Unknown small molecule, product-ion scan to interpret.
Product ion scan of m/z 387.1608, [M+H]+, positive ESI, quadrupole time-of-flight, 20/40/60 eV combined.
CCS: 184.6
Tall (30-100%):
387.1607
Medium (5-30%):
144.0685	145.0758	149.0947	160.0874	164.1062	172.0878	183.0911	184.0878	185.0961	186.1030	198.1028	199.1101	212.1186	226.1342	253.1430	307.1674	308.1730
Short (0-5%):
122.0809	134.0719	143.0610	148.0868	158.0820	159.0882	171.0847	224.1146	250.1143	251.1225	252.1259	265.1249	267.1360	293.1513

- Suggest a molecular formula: C18H22N6O2S
- Can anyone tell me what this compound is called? N-{3-[1-(6-methylquinazolin-4-yl)piperidin-3-yl]-1H-pyrazol-4-yl}methanesulfonamide
- Proposed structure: Cc1ccc2ncnc(N3CCCC(c4n[nH]cc4NS(C)(=O)=O)C3)c2c1
